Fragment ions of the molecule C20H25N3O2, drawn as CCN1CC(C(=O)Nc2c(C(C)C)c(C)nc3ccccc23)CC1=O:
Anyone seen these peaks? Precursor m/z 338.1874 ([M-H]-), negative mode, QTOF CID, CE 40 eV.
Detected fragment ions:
199.124 : 100 / 338.187 : 83 / 281.130 : 7 / 280.122 : 5 / 249.140 : 5 / 126.056 : 5 / 197.108 : 5 / 211.089 : 4 / 200.108 : 4 / 238.076 : 3 / 247.124 : 3 / 320.177 : 2 / 294.125 : 2 / 98.061 : 2 / 304.146 : 2 / 209.071 : 2
Ion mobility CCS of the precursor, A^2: 260.2
